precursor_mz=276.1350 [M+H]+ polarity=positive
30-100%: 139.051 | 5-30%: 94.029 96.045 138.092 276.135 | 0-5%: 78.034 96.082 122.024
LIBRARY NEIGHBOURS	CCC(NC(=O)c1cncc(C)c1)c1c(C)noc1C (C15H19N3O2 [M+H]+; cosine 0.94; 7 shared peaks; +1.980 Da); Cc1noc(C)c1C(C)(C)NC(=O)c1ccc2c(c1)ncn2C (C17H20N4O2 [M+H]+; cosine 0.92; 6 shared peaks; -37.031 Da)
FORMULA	C14H17N3O3
PRECURSOR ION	C14H18N3O3+
FRAGMENTS	139.051 C6H7N2O2+, 96.045 C5H6NO+, 94.029 C5H4NO+
SMILES	Cc1noc(C)c1C(C)(C)NC(=O)c1cncc(O)c1
NAME	N-[2-(3,5-dimethyl-1,2-oxazol-4-yl)propan-2-yl]-5-hydroxypyridine-3-carboxamide
INSTRUMENT	Bruker timsTOF Pro 2
COLLISION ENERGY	20/40/60 eV combined
CCS	171.9
